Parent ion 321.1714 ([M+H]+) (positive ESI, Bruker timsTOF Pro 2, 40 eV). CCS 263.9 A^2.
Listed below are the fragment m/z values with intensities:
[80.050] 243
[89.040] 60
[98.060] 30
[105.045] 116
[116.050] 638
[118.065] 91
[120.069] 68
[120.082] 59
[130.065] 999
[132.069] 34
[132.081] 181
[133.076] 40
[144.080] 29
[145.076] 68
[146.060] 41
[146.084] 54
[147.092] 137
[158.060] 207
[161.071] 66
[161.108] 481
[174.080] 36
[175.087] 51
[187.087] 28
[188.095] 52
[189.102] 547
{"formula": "C19H20N4O", "fragments": "189.102 C11H13N2O+, 161.108 C10H13N2+, 158.060 C10H8NO+, 147.092 C9H11N2+, 132.081 C9H10N+, 130.065 C9H8N+, 116.050 C8H6N+, 80.050 C5H6N+", "smiles": "CN1C(=O)CC(CNCc2cccc(C#N)c2)C1c1ccncc1"}
